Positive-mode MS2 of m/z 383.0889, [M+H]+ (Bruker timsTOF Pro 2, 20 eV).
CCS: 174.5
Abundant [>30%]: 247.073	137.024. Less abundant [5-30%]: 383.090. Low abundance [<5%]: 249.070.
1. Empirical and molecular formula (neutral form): C14H17F3N2O5S
2. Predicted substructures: amide; phenol; sulfonamide; benzene ring; pyrrolidine; trifluoromethyl
3. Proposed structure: c1(C(=O)N2CC(C(F)(F)F)C(S(=O)(=O)N(C)C)C2)c(O)cccc1O
